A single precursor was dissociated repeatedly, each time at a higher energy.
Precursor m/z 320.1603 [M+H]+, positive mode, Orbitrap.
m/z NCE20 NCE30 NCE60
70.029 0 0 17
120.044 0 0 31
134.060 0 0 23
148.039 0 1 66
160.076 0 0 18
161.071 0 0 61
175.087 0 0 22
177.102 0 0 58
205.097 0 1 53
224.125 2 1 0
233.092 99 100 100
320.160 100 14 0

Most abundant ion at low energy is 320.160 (C16H22N3O4+); at high energy it is 233.092 (C12H13N2O3+).
Formula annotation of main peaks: 233.092 C12H13N2O3+; 205.097 C11H13N2O2+; 177.102 C10H13N2O+; 175.087 C10H11N2O+; 161.071 C9H9N2O+; 160.076 C10H10NO+; 148.039 C8H6NO2+; 120.044 C7H6NO+
Determine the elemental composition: C16H21N3O4
Structure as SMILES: c1c(N)cc(C(=O)N2CCOCC2)cc1C(=O)N1CCOCC1
